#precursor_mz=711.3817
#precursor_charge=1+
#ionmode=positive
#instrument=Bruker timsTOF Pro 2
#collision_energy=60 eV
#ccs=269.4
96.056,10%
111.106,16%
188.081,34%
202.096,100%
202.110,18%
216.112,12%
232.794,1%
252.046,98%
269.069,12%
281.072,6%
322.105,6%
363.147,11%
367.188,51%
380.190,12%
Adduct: [2M+Na]+
Formula: C17H24N6O2
Smiles: CC(C)(C)n1nccc1NC(=O)NC1(c2ncccn2)CCOCC1
